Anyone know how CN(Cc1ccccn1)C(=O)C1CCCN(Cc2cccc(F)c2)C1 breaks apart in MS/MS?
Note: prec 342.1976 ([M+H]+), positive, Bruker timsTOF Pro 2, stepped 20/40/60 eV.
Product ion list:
strong (>30%): 109.045 192.119 342.198
medium (5-30%): 123.092 152.088 220.114
Ion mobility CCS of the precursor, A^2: 179.8
